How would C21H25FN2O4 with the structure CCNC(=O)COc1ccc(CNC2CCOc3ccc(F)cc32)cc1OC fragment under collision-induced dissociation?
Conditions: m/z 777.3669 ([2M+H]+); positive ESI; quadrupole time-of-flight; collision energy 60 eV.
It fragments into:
mass:86.061 int:33
mass:137.060 int:12
mass:222.113 int:100
